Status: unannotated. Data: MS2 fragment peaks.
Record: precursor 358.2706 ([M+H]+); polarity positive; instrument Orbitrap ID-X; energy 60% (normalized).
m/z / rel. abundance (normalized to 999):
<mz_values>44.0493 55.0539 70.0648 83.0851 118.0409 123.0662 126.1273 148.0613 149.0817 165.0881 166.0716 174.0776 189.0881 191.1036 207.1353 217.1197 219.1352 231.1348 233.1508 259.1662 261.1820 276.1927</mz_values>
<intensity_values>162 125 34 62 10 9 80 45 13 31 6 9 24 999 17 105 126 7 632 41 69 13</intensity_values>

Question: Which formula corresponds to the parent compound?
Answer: C19H31N7
Question: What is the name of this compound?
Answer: 6-(4-CYCLOHEXYLPIPERAZIN-1-YL)-1-METHYL-N-(PROPAN-2-YL)-1H-PYRAZOLO[3,4-D]PYRIMIDIN-4-AMINE
Question: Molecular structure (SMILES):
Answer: CC(C)Nc1nc(N2CCN(C3CCCCC3)CC2)nc2c1cnn2C
